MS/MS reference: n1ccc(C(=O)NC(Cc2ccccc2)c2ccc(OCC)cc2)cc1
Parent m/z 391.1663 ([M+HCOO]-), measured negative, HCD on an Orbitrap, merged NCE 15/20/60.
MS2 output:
44.9978 20
225.0672 100
254.1061 4
345.1610 98
